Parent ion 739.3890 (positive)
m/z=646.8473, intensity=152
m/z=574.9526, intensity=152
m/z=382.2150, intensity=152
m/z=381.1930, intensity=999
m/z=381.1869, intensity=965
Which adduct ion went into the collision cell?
[2M+Na]+
Anyone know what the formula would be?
C19H26N4O3
Unsaturation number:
9
MS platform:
Bruker timsTOF Pro 2
CE:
40 eV
CCS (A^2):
268.9
